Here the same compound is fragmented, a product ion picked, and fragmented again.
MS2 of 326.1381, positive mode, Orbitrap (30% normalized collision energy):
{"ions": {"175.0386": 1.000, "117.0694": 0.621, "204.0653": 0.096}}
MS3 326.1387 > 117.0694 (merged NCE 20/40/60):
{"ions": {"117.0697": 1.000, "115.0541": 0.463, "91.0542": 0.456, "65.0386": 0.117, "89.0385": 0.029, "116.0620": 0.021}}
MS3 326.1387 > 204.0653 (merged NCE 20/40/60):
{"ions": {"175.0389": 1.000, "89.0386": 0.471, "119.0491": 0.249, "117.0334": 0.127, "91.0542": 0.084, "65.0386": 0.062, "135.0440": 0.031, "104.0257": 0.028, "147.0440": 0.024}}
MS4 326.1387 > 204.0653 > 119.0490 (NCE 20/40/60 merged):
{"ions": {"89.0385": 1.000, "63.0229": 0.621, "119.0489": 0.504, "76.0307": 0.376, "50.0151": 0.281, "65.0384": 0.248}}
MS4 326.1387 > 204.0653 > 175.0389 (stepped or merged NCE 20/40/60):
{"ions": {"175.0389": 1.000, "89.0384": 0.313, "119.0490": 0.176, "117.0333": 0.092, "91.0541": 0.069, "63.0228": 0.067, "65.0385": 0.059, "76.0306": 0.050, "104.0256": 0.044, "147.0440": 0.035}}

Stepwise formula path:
C19H20NO4+ -(C10H11NO4)-> C9H9+
C19H20NO4+ -(C8H10O)-> C11H10NO3+ -(C3H3NO2)-> C8H7O+
C19H20NO4+ -(C8H10O)-> C11H10NO3+ -(CH3N)-> C10H7O3+
Adduct	[M+H]+
Formula	C19H19NO4
Smiles	COc1cccc2cc(C(=O)NCCC(O)c3ccccc3)oc12
